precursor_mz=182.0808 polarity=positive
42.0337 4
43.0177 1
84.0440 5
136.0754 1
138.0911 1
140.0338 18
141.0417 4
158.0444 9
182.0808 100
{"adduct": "[M+H]+", "candidate_formulas": "C7H13F2NS (-0.8 ppm), C9H11NO3 (-2.0 ppm), C4H12ClN5O (+2.7 ppm)", "formula": "C9H11NO3", "fragments": "141.0417 C6H7NO3+; 140.0338 C6H6NO3+; 84.0440 C4H6NO+", "groups": "carboxylic acid", "smiles": "OC(=O)c1oc(CC2CC2)nc1C", "instrument": "Orbitrap ID-X", "collision_energy": "20% (normalized)"}
